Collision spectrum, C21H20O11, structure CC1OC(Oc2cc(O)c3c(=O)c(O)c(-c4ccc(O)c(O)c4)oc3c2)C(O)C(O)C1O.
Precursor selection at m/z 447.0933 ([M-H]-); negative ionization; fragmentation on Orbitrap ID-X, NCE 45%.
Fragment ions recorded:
above 30% of base peak: 301.0345 [C15H9O7-], 300.0267 [C15H8O7-], 151.0030 [C7H3O4-]
5-30%: 178.9979, 121.0289
below 5%: 273.0394 [C14H9O6-]
